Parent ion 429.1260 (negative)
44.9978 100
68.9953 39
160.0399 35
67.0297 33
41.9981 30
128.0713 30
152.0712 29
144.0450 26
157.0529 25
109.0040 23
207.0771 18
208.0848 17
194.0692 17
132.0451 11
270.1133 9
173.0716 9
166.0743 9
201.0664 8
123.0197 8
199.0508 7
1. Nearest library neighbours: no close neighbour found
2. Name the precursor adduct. [M+HCOO]-
3. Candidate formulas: C15H20N4O8 (-0.8 ppm), C10H21ClN8O6 (+1.4 ppm), C23H22ClFO2 (-3.7 ppm), C15H23ClF2N2O5 (+3.8 ppm), C18H19F3N2O4 (-4.9 ppm); 68 CHNOPSFCl formulas within 5 ppm
4. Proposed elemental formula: C18H19F3N2O4
5. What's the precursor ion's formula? C19H20F3N2O6-
6. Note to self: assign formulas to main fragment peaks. 207.0771 C10H11N2O3-; 160.0399 C9H6NO2-; 152.0712 C8H10NO2-; 144.0450 C9H6NO-; 109.0040 C4HN2O2-; 68.9953 CF3-; 67.0297 C3H3N2-; 41.9981 CNO-
7. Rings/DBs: 9
8. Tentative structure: O=C(NCC(O)(c1ccccc1)C(F)(F)F)c1coc(C2CCOCC2)n1
9. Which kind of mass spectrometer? Orbitrap ID-X
10. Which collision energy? 60% (normalized)
